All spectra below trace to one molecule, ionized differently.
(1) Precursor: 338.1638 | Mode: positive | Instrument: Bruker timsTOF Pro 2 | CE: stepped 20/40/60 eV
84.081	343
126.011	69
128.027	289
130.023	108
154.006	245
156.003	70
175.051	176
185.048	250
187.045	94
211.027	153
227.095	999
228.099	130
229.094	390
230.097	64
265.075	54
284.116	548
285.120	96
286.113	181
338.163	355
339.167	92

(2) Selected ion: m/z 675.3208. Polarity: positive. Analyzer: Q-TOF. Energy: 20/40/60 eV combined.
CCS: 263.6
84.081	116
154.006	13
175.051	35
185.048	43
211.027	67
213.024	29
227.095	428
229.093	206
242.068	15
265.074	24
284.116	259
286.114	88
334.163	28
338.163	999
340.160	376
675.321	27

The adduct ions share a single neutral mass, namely 337.1565 from 338.1638 as [M+H]+, 337.1568 from 675.3208 as [2M+H]+.
Formula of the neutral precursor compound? C17H24ClN3O2
Q: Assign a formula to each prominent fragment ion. from the [M+H]+ precursor, 284.116 C13H19ClN3O2+, 227.095 C11H16ClN2O+, 185.048 C8H10ClN2O+, 128.027 C6H7ClN+, 84.081 C5H10N+
Report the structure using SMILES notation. c1(C(=O)N(C)C(C)C)ccc(Cl)c(NC(=O)CNCC2CC2)c1
Record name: 4-chloro-3-{2-[(cyclopropylmethyl)amino]acetamido}-N-methyl-N-(propan-2-yl)benzamide
